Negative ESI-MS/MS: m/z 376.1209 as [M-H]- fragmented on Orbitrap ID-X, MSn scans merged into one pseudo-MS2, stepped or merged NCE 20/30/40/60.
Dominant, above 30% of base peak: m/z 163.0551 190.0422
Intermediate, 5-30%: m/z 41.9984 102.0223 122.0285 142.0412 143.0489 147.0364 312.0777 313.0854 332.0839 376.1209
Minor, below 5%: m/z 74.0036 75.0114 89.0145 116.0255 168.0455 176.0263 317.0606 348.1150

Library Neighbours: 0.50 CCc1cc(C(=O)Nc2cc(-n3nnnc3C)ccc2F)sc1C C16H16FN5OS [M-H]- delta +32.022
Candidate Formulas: C20H16FN5O2 (-1.7 ppm), C19H20FNO6 (+1.9 ppm), C11H24FN3O8S (+3.6 ppm); 54 CHNOPSFCl formulas within 5 ppm
Formula: C20H16FN5O2
Precursor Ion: C20H15FN5O2-
Rdbe: 15
Groups: amide; methoxy; benzene ring; aryl fluoride
Smiles: COc1ccc(C(=O)Nc2ccc(F)c(-n3nnnc3C)c2)c2ccccc12
